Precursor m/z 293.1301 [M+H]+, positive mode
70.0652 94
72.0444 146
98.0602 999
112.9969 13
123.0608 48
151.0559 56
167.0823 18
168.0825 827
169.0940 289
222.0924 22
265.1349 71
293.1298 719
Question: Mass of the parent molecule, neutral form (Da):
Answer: 292.1223
Question: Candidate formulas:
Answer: C15H17FN2O3 (+1.7 ppm), C12H22Cl2N4 (+2.3 ppm), C12H21ClF4O (+3.8 ppm); 30 CHNOPSFCl formulas within 10 ppm
Question: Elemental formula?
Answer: C15H17FN2O3
Question: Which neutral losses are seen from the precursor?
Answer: CO (carbon monoxide) to 265.1349
Question: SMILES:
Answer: O=C1CCCC(C(=O)N2CCOc3cccc(F)c3C2)N1
Question: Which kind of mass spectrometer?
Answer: Bruker timsTOF Pro 2
Question: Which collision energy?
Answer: stepped 20/40/60 eV
Question: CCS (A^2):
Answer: 165.9
